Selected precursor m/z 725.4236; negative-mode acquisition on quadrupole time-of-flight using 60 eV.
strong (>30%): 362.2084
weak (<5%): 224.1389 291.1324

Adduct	[2M-H]-
Formula	C19H29N3O4
Smiles	O=C(O)C1CC2CC(NC(=O)C3CCCN(C(=O)N4CCCC4)C3)C2C1
